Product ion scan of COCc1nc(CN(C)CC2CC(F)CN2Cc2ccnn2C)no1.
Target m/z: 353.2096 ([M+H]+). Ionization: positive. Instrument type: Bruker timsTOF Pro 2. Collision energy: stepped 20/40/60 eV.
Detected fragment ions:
LOW ABUNDANCE [<5%] at m/z 152.119.
LESS ABUNDANT [5-30%] at m/z 353.210 239.167.
ABUNDANT [>30%] at m/z 95.061 196.125.
Collision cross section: 173.2
